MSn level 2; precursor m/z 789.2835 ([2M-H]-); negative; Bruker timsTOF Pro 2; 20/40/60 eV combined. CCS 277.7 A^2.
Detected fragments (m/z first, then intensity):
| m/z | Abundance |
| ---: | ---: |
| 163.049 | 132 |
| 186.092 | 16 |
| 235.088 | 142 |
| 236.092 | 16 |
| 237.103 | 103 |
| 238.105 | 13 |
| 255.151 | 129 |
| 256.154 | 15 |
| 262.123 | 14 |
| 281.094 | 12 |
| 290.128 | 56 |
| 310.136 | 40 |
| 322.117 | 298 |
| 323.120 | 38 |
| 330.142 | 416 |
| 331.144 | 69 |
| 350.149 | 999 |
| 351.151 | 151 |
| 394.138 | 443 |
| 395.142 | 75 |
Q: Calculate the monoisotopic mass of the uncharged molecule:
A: 395.1457
Q: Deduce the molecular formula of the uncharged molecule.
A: C19H20F3N3O3
Q: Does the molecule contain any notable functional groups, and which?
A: carboxylic acid; amide; benzene ring; piperidine; pyrazole; trifluoromethyl
Q: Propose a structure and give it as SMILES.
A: CCn1ncc(C(=O)N2CCC(C(=O)O)(c3ccccc3)CC2)c1C(F)(F)F
